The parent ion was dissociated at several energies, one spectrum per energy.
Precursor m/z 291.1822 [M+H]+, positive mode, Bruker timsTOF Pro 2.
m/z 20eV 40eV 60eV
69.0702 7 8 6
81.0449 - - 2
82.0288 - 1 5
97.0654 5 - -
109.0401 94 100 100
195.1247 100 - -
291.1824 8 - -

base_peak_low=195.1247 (C9H15N4O+); base_peak_high=109.0401 (C5H5N2O+)
{"fragments": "195.1247 C9H15N4O+; 109.0401 C5H5N2O+", "formula": "C15H22N4O2", "smiles": "Cn1cc(C(=O)N2CCN(C(=O)C3CCCC3)CC2)cn1"}
